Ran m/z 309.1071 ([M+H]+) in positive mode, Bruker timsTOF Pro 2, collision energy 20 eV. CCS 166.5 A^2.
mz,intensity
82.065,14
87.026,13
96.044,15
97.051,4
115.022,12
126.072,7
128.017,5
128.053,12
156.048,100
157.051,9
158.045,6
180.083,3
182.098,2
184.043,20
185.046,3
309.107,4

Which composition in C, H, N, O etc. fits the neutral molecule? C15H17FN2O2S. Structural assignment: Cc1cc(CSC(C)C(=O)Nc2ccc(C)c(F)c2)on1.
